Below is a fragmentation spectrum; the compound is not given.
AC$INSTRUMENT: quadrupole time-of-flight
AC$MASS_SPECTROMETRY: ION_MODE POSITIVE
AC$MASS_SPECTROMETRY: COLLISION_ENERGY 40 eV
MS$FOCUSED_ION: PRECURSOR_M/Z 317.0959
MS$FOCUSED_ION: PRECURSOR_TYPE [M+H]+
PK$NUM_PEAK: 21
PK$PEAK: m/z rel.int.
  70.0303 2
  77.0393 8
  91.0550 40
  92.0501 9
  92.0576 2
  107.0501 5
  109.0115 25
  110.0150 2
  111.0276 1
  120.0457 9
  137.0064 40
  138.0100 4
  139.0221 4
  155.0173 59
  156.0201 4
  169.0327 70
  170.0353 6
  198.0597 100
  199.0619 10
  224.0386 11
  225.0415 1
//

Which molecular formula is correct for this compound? C16H16N2O3S. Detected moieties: urea, benzene ring. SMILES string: O=C(Nc1ccccc1)N1CCS(=O)(=O)c2ccccc2C1. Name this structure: 1,1-dioxo-N-phenyl-2,3,4,5-tetrahydro-1lambda6,4-benzothiazepine-4-carboxamide.
